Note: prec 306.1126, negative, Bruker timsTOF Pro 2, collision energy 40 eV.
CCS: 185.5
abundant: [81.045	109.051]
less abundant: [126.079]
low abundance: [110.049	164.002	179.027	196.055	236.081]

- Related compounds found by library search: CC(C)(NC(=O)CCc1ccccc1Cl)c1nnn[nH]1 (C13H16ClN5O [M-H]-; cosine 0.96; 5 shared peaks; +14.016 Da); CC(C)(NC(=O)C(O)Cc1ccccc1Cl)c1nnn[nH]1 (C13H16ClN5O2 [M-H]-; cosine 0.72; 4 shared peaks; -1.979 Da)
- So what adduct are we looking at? [M-H]-
- Computed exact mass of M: 307.1200
- Candidate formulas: C14H18ClN5O (-0.4 ppm), C12H14FN7O2 (+1.9 ppm), C11H19ClFN5O2 (-4.1 ppm), C11H18FN3O6 (+6.2 ppm), C7H20F2N5O4P (-7.2 ppm); 39 CHNOPSFCl formulas within 10 ppm
- Formula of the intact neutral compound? C14H18ClN5O
- SMILES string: CC(Cc1ccccc1Cl)C(=O)NC(C)(C)c1nn[nH]n1
